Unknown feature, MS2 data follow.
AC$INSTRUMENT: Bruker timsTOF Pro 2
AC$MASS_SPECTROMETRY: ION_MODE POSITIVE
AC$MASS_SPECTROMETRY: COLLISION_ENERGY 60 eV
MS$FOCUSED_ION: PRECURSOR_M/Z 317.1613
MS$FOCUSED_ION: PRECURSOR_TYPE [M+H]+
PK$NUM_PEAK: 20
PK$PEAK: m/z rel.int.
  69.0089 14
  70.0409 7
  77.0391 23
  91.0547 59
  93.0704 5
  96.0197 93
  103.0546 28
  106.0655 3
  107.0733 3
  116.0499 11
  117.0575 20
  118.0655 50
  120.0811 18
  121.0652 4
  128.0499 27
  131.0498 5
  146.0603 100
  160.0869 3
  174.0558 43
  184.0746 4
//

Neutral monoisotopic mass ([M+H]+): 317.1613 - 1.0073 = 316.1540 Da
Note: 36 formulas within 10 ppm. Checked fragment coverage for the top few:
C16H20N4O3 +1.5 ppm, 98%
C9H17FN10O2 +6.4 ppm, 94%
C11H18F2N8O -9.9 ppm, 85%
Fragment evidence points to C16H20N4O3; deviation +1.5 ppm, 9 rings plus double bonds.
Major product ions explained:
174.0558 C10H8NO2+, loss of C6H13N3O
146.0603 C9H8NO+, loss of C7H13N3O2
118.0655 C8H8N+, loss of C8H13N3O3
96.0197 C3H2N3O+, loss of C13H19NO2
91.0547 C7H7+, loss of C9H14N4O3
Cleaved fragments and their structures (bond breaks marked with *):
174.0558 *C(=O)Nc1cc(C(*)=O)c(C)cc1C
118.0655 *Nc1cc(*)c(C)cc1C
96.0197 *C(=O)c1ncn(*)n1
Everything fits 5-(1-tert-butyl-1H-1,2,4-triazole-3-amido)-2,4-dimethylbenzoic acid, C16H20N4O3, SMILES Cc1cc(C)c(C(=O)O)cc1NC(=O)c1ncn(C(C)(C)C)n1.
